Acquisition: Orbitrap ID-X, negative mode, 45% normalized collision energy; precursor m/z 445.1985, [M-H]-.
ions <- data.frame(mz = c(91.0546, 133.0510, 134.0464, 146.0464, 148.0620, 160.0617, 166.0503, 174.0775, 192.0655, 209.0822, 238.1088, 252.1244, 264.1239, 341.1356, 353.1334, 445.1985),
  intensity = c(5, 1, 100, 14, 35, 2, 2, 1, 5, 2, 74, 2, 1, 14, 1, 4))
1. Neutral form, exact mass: 446.2066
2. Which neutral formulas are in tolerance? C20H30F3N4O2P (-0.2 ppm), C18H27N10O2P (+0.4 ppm), C21H38ClF3S2 (+0.5 ppm), C24H26N6O3 (-1.9 ppm); 85 CHNOPSFCl formulas within 5 ppm
3. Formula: C24H26N6O3
4. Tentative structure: COc1cc(OC)cc(C(=O)NCCn2ncc3c(NCCc4ccccc4)ncnc32)c1
